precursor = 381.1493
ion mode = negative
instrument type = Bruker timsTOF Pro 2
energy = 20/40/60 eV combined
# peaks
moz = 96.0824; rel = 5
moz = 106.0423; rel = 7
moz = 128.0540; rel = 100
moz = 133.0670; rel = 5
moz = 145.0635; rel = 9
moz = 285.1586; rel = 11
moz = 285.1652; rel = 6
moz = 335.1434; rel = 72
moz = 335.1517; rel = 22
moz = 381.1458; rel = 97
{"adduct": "[M+HCOO]-", "neutral_mass": "336.1508", "candidate_formulas": "C15H18F2N6O (+0.2 ppm), C17H24N2O3S (+1.0 ppm), C14H25FN2O4S (-2.4 ppm), C12H24F4N2O2S (+4.9 ppm); 50 CHNOPSFCl formulas within 10 ppm", "formula": "C17H24N2O3S", "neutral_losses": "CH2O2 (formic acid from the adduct) to 335.1434", "groups": "urea, benzene ring", "smiles": "CN(C(=O)NCC1CCOc2ccccc21)C1CCS(=O)CC1"}
